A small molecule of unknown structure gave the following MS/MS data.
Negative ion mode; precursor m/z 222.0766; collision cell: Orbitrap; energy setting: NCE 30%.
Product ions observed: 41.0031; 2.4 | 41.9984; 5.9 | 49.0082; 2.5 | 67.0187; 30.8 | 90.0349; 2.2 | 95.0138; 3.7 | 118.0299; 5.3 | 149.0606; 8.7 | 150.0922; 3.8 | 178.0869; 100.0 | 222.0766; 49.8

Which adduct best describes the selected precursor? [M-H]-
Neutral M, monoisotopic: 223.0845
Precursor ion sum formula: C11H12NO4-
Which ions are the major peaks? 178.0869 C10H12NO2-; 149.0606 C9H9O2-; 67.0187 C4H3O-
What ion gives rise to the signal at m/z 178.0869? C10H12NO2-
Elemental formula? C11H13NO4
Groups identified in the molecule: carboxylic acid, amide, piperidine, furan
Enter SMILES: O=C(O)C1CCN(C(=O)c2ccco2)CC1
